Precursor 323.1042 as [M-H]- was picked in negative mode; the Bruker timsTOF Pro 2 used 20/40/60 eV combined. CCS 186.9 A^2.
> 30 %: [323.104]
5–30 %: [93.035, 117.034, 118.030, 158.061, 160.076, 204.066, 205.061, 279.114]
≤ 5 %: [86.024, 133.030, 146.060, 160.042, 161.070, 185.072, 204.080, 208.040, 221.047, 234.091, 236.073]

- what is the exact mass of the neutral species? 324.1110
- Identify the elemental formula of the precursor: C18H15N2O4-
- Identify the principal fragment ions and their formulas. 279.114 C17H15N2O2-, 160.076 C10H10NO-, 118.030 C7H4NO-, 117.034 C8H5O-, 93.035 C6H5O-
- Fragment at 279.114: C17H15N2O2-
- List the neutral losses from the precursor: CO2 (carbon dioxide) to 279.114
- Chemical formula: C18H16N2O4
- Anyone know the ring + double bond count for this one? 12
- Functional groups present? amide, carbamate, benzene ring
- Structure, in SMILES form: c1cccc2c1OCC2NC(=O)c1cccc(N2CCOC2=O)c1
